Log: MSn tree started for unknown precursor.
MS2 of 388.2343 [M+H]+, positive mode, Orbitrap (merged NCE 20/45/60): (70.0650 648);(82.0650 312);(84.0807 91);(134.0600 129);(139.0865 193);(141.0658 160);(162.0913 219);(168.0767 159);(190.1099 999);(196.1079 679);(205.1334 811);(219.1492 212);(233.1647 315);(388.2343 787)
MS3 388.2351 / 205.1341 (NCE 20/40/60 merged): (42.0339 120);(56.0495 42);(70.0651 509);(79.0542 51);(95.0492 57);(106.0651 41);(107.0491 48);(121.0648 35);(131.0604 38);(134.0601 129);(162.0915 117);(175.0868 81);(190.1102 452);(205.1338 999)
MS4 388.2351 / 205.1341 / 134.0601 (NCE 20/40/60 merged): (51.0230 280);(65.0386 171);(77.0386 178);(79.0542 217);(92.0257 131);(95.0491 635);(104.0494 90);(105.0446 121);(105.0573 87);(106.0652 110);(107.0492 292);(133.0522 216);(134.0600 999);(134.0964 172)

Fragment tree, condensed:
C20H30N5O3+, minus C8H13N3O2 gives C12H17N2O+, minus C4H9N gives C8H8NO+
Empirical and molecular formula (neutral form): C20H29N5O3. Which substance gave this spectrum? urapidil. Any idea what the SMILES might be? COc1ccccc1N1CCN(CCCNc2cc(=O)n(C)c(=O)n2C)CC1.
